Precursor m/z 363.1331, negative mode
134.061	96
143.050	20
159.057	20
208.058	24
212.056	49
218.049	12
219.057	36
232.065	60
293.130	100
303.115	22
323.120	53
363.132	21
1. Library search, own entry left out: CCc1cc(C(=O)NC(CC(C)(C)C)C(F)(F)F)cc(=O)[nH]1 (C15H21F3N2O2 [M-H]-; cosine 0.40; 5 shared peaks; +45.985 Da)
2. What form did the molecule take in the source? [M-H]-
3. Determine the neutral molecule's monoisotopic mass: 364.1399
4. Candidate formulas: C19H19F3N2O2 (+1.4 ppm), C16H23ClF6 (+3.1 ppm), C12H16F4N8O (+5.6 ppm), C18H25N2O2PS (+8.1 ppm); 97 CHNOPSFCl formulas within 10 ppm
5. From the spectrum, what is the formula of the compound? C19H19F3N2O2
6. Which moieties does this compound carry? amide; benzene ring; pyridine; trifluoromethyl
7. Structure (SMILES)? O=C(NC(CCc1ccccc1)C(F)(F)F)c1cc(C2CC2)[nH]c(=O)c1
8. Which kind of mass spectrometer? Bruker timsTOF Pro 2
9. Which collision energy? 40 eV
10. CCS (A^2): 194.1
